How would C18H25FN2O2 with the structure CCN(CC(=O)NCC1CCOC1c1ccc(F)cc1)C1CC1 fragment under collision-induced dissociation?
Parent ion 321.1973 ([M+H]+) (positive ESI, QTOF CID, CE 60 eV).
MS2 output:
* 98.097 ... 100% <C6H12N+>
* 146.053 ... 31% <C10H7F+>
* 70.065 ... 22% <C4H8N+>
* 109.045 ... 6% <C7H6F+>
* 133.045 ... 5% <C9H6F+>
* 68.049 ... 3% <C4H6N+>
* 145.046 ... 2% <C10H6F+>
* 84.081 ... 2% <C5H10N+>
